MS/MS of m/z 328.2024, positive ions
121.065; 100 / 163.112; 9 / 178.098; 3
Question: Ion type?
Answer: [M+H]+
Question: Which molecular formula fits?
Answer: C19H25N3O2
Question: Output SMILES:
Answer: CCCOc1ccc(CNC(=O)C2CCn3ccnc3C2)c(C)c1
Question: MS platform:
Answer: Bruker timsTOF Pro 2
Question: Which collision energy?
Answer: 40 eV
Question: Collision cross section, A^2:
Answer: 187.3
